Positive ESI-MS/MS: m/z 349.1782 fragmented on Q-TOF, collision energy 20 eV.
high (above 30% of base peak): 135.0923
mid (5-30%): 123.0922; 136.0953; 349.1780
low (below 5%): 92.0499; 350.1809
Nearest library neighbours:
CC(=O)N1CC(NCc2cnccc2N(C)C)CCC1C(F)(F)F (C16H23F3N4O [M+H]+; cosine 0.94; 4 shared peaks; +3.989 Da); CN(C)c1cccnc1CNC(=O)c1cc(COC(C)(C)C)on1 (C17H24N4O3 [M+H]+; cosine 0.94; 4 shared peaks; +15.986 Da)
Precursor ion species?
[M+H]+
What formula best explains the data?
C19H20N6O
What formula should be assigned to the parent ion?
C19H21N6O+
Product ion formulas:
135.0923 C8H11N2+, 123.0922 C7H11N2+
What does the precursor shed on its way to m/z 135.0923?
C11H10N4O
Report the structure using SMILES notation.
CN(C)c1ncccc1CNc1ccc(C(=O)Nc2ccccc2)nn1
Assigned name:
6-({[2-(dimethylamino)pyridin-3-yl]methyl}amino)-N-phenylpyridazine-3-carboxamide
